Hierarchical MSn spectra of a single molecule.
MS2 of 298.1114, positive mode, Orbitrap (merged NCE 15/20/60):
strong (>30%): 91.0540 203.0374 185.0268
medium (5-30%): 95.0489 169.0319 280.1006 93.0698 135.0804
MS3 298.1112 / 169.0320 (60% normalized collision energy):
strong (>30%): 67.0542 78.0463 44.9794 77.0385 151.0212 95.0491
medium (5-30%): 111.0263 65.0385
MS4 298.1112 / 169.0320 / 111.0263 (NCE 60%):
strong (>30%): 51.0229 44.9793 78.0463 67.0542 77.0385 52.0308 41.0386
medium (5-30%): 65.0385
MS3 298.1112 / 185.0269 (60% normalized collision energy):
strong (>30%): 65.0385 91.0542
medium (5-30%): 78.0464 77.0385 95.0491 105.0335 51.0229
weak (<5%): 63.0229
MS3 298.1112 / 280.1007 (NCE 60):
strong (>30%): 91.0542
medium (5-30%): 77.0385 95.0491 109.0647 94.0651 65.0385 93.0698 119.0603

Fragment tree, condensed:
C14H20NO4S+, minus C6H11NO2 gives C8H9O2S+, minus C2H2O2 gives C6H7S+
C14H20NO4S+, minus C6H11NO gives C8H9O3S+
C14H20NO4S+, minus H2O gives C14H18NO3S+
1. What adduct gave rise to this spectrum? [M+H]+
2. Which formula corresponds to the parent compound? C14H19NO4S
3. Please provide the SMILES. Cc1ccc(OC)c(S(=O)(=O)N2CC(O)(C3CC3)C2)c1
4. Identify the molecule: 3-cyclopropyl-1-(2-methoxy-5-methylbenzenesulfonyl)azetidin-3-ol
